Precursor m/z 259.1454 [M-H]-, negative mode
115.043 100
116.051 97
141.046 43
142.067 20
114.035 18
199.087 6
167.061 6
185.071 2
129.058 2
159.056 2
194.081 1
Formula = C15H20N2O2
Smiles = CC(C)C(C)(CO)NC(=O)c1ccc2[nH]ccc2c1
Name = N-(1-hydroxy-2,3-dimethylbutan-2-yl)-1H-indole-5-carboxamide
Instrument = Bruker timsTOF Pro 2
Collision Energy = 60 eV
Ccs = 167.6
